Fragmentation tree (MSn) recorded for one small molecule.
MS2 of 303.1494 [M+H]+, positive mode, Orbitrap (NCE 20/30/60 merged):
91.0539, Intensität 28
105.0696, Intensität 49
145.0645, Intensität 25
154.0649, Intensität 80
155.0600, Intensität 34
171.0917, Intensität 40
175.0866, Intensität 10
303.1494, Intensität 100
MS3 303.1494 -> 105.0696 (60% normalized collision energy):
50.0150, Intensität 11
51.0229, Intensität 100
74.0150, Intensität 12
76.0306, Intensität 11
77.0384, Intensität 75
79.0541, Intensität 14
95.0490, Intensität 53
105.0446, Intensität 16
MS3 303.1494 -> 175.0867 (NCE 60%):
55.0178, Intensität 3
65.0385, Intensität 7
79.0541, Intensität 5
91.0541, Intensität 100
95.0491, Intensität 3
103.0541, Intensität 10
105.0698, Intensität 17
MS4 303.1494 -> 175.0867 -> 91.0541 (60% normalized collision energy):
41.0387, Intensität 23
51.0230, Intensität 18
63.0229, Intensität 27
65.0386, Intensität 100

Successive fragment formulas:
C20H19N2O+ -(C12H10N2O)-> C8H9+
C20H19N2O+ -(C10H8)-> C10H11N2O+ -(C3H4N2O)-> C7H7+
Q: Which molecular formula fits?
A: C20H18N2O
Q: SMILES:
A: O=C(CCc1ccccc1)NN=Cc1cccc2ccccc12
